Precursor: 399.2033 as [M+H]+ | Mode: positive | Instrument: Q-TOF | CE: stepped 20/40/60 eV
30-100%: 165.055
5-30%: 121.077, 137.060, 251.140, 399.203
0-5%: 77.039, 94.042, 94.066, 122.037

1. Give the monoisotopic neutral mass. 398.1954
2. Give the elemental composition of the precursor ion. C21H27N4O4+
3. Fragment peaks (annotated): 251.140 C13H19N2O3+; 165.055 C9H9O3+; 137.060 C8H9O2+; 121.077 C7H9N2+; 77.039 C6H5+
4. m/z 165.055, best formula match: C9H9O3+
5. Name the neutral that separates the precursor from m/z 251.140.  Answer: C8H8N2O
6. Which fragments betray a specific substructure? 77.039 = phenyl
7. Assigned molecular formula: C21H26N4O4
8. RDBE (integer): 11
9. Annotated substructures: amide, methoxy, benzene ring, piperazine, pyrazole
10. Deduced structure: COc1ccc(C(=O)N2CCN(C(=O)C3CCc4[nH]ncc4C3)CC2)cc1OC
